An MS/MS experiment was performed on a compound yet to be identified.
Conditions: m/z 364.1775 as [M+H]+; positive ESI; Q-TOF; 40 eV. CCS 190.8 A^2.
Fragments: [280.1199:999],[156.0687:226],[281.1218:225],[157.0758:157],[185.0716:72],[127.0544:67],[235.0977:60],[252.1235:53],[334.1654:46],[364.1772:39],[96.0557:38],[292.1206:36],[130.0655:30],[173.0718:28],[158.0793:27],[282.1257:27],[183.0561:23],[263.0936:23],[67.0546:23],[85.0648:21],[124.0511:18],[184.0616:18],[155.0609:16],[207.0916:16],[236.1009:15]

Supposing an [M+H]+ ion, M works out to 364.1775 - 1.0073 = 363.1702 Da.
Even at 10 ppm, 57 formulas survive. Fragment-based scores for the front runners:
C20H21N5O2 +1.9 ppm, 89%
C18H26N3O3P -2.6 ppm, 80%
C14H28F3NO4S +3.1 ppm, 80%
Record: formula C20H21N5O2; mass accuracy +1.9 ppm; RDBE 13; chosen by fragment support.
With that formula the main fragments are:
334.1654 C19H20N5O+, loss of formaldehyde (CH2O)
292.1206 C16H14N5O+, loss of C4H8O
280.1199 C15H14N5O+, loss of C5H8O
252.1235 C14H14N5+, loss of C6H8O2
185.0716 C11H9N2O+, loss of C9H13N3O
157.0758 C10H9N2+, loss of C10H13N3O2
156.0687 C10H8N2+, loss of C10H14N3O2
130.0655 C9H8N+, loss of C11H14N4O2
96.0557 C4H6N3+, loss of C16H16N2O2
All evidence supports C20H21N5O2 with the connectivity Cc1c(NC(=O)c2cnnc(-c3ccccc3)c2)cnn1C1CCOCC1.
